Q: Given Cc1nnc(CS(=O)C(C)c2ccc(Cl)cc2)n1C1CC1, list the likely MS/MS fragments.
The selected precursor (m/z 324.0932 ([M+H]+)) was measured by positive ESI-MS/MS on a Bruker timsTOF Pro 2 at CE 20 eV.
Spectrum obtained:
186.070 / 1.00 "C7H12N3OS+";
137.095 / 0.22;
139.032 / 0.05 "C8H8Cl+";
122.072 / 0.05;
185.062 / 0.05 "C7H11N3OS+";
136.088 / 0.03 "C7H10N3+";
324.094 / 0.02 "C15H19ClN3OS+"
Collision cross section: 166.7
